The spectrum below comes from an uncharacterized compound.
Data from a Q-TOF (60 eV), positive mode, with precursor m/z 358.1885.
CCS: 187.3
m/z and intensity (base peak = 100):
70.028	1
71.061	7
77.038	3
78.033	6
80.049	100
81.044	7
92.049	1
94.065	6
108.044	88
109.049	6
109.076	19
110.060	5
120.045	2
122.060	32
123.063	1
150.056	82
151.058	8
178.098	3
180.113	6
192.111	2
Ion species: [M+H]+
Formula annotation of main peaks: 150.056 C8H8NO2+; 108.044 C6H6NO+; 80.049 C5H6N+
Single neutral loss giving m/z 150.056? C10H16N4O
Composition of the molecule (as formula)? C18H23N5O3
Structural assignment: Cc1oc(C2CC2)nc1C(=O)N1CCC(c2cc(O)nc(N(C)C)n2)C1
Name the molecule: 6-[1-(2-cyclopropyl-5-methyl-1,3-oxazole-4-carbonyl)pyrrolidin-3-yl]-2-(dimethylamino)pyrimidin-4-ol
